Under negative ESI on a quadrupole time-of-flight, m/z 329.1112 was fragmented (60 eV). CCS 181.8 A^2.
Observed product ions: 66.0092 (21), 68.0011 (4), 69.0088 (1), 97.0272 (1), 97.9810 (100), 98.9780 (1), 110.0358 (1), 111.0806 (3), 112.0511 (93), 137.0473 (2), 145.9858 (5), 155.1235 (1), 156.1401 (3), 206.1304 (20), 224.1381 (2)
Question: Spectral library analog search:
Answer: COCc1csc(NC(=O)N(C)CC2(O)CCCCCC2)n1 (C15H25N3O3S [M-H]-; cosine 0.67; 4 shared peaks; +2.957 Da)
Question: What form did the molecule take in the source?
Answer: [M-H]-
Question: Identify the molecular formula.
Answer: C13H22N4O2S2
Question: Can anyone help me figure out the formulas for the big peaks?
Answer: 145.9858 C3H4N3S2-; 111.0806 C7H11O-; 97.9810 C2N3S-
Question: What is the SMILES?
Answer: CSc1nsc(NC(=O)N(C)CC2(O)CCCCCC2)n1
